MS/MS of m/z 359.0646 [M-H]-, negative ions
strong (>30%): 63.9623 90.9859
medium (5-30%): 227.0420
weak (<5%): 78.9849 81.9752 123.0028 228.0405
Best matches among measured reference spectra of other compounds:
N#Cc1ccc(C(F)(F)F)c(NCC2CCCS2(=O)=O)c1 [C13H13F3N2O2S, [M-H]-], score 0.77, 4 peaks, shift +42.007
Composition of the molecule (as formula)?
C16H16N4O2S2
What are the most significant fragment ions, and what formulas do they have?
90.9859 C2H3O2S-, 63.9623 O2S-
Can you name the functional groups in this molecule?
sulfone; pyridine; thiophene; pyrimidine
Which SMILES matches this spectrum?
O=S1(=O)CCCC1CNc1nc(-c2ccccn2)nc2sccc12
Exam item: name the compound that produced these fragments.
2-({[2-(pyridin-2-yl)thieno[2,3-d]pyrimidin-4-yl]amino}methyl)-1lambda6-thiolane-1,1-dione
Which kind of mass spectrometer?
Bruker timsTOF Pro 2
Energy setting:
60 eV
Collision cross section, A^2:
183.4
